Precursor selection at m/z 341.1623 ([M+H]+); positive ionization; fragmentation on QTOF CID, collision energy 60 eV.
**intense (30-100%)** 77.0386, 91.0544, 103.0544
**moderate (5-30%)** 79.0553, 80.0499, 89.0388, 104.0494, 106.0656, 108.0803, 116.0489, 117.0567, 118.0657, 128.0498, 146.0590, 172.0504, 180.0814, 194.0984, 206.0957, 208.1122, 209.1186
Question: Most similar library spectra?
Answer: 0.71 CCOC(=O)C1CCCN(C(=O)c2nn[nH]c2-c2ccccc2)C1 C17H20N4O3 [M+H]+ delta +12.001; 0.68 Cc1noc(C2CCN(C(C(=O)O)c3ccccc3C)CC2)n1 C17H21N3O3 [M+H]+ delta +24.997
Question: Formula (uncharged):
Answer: C18H20N4O3
Question: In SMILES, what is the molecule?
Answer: COC(=O)C1CC12CCN(C(=O)c1nn[nH]c1-c1ccccc1)CC2
